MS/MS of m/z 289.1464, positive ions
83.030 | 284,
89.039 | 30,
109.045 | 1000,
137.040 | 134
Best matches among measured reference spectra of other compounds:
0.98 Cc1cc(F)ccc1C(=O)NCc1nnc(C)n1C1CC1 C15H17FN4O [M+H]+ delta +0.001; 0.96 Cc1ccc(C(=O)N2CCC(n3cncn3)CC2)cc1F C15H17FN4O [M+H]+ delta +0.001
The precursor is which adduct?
[M+H]+
What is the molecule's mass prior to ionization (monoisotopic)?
288.1386
What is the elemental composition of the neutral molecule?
C15H17FN4O
Which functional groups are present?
amide; benzene ring; piperidine; aryl fluoride
Structure, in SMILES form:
Cc1cc(F)ccc1C(=O)N1CCCCC1c1nc[nH]n1
Instrument:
Bruker timsTOF Pro 2
Collision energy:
60 eV
CCS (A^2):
163.9
